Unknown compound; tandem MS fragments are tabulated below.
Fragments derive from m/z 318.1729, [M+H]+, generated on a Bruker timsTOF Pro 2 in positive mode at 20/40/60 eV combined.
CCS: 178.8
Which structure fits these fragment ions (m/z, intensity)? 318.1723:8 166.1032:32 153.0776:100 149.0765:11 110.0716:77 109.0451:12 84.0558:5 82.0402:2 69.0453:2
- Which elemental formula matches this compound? C16H20FN5O
- Putative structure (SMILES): O=C(NC(C)c1nncn1C)N1CCC(c2cccc(F)c2)C1
